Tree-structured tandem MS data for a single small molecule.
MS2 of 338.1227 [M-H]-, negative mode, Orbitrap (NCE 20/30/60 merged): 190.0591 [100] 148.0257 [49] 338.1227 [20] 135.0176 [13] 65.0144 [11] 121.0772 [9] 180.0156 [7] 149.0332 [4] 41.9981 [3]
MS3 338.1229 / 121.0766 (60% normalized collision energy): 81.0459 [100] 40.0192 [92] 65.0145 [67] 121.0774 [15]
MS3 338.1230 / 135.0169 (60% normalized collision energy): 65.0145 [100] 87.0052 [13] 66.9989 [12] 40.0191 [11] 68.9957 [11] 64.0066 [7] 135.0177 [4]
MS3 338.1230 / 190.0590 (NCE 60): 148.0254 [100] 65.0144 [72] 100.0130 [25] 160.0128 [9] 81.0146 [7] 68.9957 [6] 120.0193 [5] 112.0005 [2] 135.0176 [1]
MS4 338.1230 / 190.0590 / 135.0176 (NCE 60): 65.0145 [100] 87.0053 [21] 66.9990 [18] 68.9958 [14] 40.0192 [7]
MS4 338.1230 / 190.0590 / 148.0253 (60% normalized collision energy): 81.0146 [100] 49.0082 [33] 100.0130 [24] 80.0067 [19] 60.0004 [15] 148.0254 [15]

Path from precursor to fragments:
C15H15F3N5O-, minus C8H6F3N3O gives C7H9N2-
C15H15F3N5O-, minus C11H13N3O gives C4H2F3N2-
C15H15F3N5O-, minus C8H8N2O gives C7H7F3N3-, minus C3H5N gives C4H2F3N2-
C15H15F3N5O-, minus C8H8N2O gives C7H7F3N3-, minus C2H4N gives C5H3F3N2-
Determine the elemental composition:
C15H16F3N5O
Putative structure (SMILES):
Cc1cc(NC(=O)N2CCn3nc(C(F)(F)F)cc3C2)cc(C)n1
